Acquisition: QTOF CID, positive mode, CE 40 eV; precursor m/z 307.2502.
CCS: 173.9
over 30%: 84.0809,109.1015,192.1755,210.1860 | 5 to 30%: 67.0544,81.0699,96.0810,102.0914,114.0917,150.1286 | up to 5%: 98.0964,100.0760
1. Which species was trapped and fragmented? [M+H]+
2. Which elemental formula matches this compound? C17H30N4O
3. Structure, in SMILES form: Cc1nc(C)nn1C1CCCN(CC2(O)CCC(C)CC2)C1
